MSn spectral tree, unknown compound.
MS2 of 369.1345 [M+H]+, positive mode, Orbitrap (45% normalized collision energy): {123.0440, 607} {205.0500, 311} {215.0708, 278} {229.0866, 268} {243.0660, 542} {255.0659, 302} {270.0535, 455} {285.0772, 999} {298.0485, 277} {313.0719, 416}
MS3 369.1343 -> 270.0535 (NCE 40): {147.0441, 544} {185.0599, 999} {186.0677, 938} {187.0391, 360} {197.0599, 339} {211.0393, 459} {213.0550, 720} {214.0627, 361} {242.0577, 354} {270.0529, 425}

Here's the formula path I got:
C21H21O6+ -(C6H11O)-> C15H10O5+
{"formula": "C21H20O6", "np_class": "Shikimates and Phenylpropanoids / Coumarins / Simple coumarins", "name": "Glycycoumarin", "smiles": "COc1c(CC=C(C)C)c(O)cc2oc(=O)c(-c3ccc(O)cc3O)cc12", "main_family": "Fabaceae"}
